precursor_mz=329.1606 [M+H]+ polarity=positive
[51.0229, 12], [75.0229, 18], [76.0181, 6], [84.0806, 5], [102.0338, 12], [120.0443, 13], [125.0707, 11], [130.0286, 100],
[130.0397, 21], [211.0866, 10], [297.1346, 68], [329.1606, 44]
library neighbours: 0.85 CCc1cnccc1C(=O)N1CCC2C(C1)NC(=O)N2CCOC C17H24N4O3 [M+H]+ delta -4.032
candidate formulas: C17H20N4O3 (-0.7 ppm), C10H20N10OS (-2.8 ppm), C12H20F4N4O2 (+3.3 ppm); 23 CHNOPSFCl formulas within 5 ppm
formula: C17H20N4O3
precursor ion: C17H21N4O3+
neutral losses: CH4O (methanol) to 297.1346
rdbe: 10
smiles: COCCN1C(=O)NC2CN(C(=O)c3cccc(C#N)c3)CCC21
instrument: Orbitrap ID-X, MSn scans merged into one pseudo-MS2
collision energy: merged NCE 15/20/30/40/60
